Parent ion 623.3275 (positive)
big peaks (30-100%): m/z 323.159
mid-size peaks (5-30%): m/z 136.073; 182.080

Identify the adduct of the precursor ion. [2M+Na]+. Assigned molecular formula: C14H24N2O5. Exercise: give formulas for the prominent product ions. 323.159 C14H24N2NaO5+; 182.080 C7H13NNaO3+; 136.073 C6H11NNaO+. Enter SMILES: C1CN(C(=O)CNC(=O)C(C)(C)C)C(COC)(C(=O)O)C1. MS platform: Bruker timsTOF Pro 2. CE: 20/40/60 eV combined. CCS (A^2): 237.9.
